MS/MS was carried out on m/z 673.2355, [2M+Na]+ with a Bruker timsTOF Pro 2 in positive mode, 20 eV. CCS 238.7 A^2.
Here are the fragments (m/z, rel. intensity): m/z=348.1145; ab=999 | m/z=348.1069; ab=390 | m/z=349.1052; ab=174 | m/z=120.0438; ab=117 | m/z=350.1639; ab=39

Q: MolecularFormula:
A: C18H16FN3O2
Q: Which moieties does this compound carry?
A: benzene ring, pyridine, aryl fluoride
Q: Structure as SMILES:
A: Fc1ccc2nc(C3CC3)cc(-c3nc(C4CCOC4)no3)c2c1
